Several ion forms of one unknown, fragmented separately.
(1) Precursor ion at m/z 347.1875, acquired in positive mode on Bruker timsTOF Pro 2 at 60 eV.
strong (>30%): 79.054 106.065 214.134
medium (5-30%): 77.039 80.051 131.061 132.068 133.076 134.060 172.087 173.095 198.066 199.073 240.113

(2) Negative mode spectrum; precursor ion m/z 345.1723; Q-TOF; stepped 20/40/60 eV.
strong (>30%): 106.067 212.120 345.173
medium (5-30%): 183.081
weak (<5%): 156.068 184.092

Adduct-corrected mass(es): 346.1802 from 347.1875 as [M+H]+; 346.1796 from 345.1723 as [M-H]-.
Anyone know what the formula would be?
C21H22N4O
Write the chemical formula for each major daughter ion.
from the [M-H]- precursor, 212.120 C13H14N3-, 106.067 C7H8N-
Any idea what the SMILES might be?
O=C(Nc1cccc(-c2cn3c(n2)CCCC3)c1)c1cc[nH]c1C1CC1
